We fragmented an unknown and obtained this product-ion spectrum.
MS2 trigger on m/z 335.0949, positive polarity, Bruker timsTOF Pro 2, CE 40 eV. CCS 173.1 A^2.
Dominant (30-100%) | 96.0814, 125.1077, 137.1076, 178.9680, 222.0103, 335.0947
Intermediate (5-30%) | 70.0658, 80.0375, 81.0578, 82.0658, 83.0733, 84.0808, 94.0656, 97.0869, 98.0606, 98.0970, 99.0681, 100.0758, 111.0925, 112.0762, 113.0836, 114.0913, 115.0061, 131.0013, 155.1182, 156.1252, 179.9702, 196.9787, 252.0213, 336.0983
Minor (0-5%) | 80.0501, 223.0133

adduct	[M+H]+
formula	C12H19ClN4O3S
groups	tertiary amine; sulfonamide; piperidine; morpholine; pyrazole; aryl chloride
smiles	N1(C)CCC2OCCN(S(=O)(=O)c3c(Cl)cnn3C)C2C1
name	4-chloro-1-methyl-5-({6-methyl-octahydro-2H-pyrido[4,3-b][1,4]oxazin-4-yl}sulfonyl)-1H-pyrazole
